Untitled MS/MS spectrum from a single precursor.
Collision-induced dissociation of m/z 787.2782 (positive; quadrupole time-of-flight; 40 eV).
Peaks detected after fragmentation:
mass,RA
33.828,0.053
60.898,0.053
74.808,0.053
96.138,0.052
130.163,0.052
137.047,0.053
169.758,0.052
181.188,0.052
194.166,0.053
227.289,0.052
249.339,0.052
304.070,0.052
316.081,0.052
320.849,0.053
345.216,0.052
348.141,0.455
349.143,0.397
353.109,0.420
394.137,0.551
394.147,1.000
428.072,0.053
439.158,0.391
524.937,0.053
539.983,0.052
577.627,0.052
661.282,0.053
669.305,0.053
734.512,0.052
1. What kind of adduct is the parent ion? [2M+H]+
2. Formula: C18H23N3O5S
3. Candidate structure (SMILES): CC(C)(C(=O)O)c1ccc(NS(=O)(=O)c2cnn(C3CCOCC3)c2)cc1
